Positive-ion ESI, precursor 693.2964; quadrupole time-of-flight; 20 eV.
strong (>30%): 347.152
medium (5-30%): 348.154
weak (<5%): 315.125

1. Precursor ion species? [2M+H]+
2. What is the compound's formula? C17H19FN4O3
3. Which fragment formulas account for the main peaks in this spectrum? 315.125 C16H16FN4O2+
4. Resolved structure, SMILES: COCCN1C(=O)NC2CN(C(=O)c3ccc(F)c(C#N)c3)CCC21
5. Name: 5-[(3aR,7aS)-1-(2-methoxyethyl)-2-oxo-octahydro-1H-imidazo[4,5-c]pyridine-5-carbonyl]-2-fluorobenzonitrile
